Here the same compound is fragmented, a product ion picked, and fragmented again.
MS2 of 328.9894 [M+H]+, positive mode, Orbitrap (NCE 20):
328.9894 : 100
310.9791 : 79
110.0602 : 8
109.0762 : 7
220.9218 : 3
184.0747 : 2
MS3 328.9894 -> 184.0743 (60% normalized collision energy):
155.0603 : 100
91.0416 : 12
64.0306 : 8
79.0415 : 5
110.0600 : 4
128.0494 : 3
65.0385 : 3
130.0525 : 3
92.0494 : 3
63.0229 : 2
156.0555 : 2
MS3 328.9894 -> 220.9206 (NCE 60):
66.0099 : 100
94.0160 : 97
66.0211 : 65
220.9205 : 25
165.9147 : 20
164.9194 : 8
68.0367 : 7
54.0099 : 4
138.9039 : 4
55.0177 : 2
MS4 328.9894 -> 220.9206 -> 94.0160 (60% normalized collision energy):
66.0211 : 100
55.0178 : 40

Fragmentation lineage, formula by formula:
C10H10IN4O+ -(H2IO)-> C10H8N4+
C10H10IN4O+ -(C6H8N2)-> C4H2IN2O+ -(I)-> C4H2N2O+
What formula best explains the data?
C10H9IN4O
Molecular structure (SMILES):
O=C(NCc1ccccn1)c1[nH]ncc1I
Name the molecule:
4-iodo-N-(2-pyridinylmethyl)-1H-pyrazole-3-carboxamide
